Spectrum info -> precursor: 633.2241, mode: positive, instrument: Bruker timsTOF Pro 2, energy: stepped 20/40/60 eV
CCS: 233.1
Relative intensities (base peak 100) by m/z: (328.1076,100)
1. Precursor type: [2M+Na]+
2. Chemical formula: C15H16FN3O3
